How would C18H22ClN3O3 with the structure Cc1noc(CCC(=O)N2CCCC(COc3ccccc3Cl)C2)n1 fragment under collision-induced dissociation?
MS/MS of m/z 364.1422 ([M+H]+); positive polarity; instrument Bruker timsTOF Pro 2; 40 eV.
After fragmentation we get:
peak_mz = [68.0504, 70.0661, 81.0705, 82.0294, 83.0249, 84.0813, 97.0286, 98.0969, 111.0558, 139.0507, 141.0105, 152.1076, 226.1000, 308.1061]
ab = [0.09, 0.02, 0.06, 0.03, 0.04, 0.03, 0.03, 0.50, 0.09, 1.00, 0.06, 0.02, 0.99, 0.03]
label = ["C4H6N+", "C4H8N+", "C6H9+", "C4H4NO+", "C3H3N2O+", "C5H10N+", "", "C6H12N+", "C5H7N2O+", "C6H7N2O2+", "C7H6ClO+", "C9H14NO+", "C12H17ClNO+", ""]
CCS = 181.9
